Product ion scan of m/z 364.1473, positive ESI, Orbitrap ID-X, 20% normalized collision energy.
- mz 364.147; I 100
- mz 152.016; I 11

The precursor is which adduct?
[M+H]+
Molecular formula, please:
C21H21N3OS
Structural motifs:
amide; thioether; benzene ring; imidazole
Resolved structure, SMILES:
CCC(C(=O)Nc1cccc(-c2cn3c(n2)SCC3)c1)c1ccccc1
